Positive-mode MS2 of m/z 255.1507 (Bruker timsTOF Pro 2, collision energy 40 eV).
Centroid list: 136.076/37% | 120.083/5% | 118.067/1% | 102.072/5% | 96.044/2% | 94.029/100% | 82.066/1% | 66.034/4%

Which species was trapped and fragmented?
[M+H]+
What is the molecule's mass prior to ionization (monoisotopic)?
254.1431
Which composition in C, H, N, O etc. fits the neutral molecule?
C13H19FN2O2
What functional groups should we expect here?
amide, alcohol, pyrrolidine
Structure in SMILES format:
CC(C)n1cccc1C(=O)N1CC(F)CC1CO
Name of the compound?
[(2S,4S)-4-fluoro-1-[1-(propan-2-yl)-1H-pyrrole-2-carbonyl]pyrrolidin-2-yl]methanol
